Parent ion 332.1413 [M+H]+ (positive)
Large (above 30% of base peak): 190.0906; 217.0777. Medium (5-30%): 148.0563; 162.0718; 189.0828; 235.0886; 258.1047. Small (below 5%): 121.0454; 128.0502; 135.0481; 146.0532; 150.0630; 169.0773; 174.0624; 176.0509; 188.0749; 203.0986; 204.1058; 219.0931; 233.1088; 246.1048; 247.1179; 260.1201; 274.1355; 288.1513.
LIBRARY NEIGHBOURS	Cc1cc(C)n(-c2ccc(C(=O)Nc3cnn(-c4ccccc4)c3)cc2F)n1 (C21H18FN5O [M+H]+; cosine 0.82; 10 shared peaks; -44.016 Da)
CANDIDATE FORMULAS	C11H26ClN3O4S (+2.3 ppm), C17H18FN3O3 (+2.4 ppm), C11H20F3N3O5 (-4.5 ppm), C20H17N3O2 (+5.9 ppm), C10H15F2N9O2 (+7.1 ppm); 56 CHNOPSFCl formulas within 10 ppm
FORMULA	C17H18FN3O3
FRAGMENTS	258.1047 C14H13FN3O+, 217.0777 C12H10FN2O+, 190.0906 C11H11FN2+, 189.0828 C11H10FN2+, 148.0563 C9H7FN+
SMILES	Cc1cc(C)n(-c2ccc(C(=O)N(CC(=O)O)C3CC3)cc2F)n1
INSTRUMENT	Bruker timsTOF Pro 2
COLLISION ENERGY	40 eV
CCS	180.4
